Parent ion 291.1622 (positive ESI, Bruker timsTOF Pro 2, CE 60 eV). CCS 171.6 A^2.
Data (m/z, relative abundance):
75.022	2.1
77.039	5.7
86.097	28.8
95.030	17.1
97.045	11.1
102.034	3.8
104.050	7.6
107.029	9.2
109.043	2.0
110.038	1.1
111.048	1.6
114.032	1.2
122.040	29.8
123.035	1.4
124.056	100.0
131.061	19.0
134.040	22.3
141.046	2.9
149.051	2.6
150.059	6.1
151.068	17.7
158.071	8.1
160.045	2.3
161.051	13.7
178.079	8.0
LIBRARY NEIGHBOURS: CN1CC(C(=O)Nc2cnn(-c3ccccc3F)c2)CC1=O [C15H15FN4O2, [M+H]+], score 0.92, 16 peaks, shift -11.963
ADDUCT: [M+H]+
NEUTRAL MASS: 290.1543
FORMULA: C15H19FN4O
PRECURSOR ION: C15H20FN4O+
FRAGMENTS: 161.051 C9H6FN2+; 158.071 C9H8N3+; 97.045 C6H6F+; 95.030 C6H4F+; 86.097 C5H12N+
SMILES: CC(C)N(C)CC(=O)Nc1cnn(-c2ccccc2F)c1
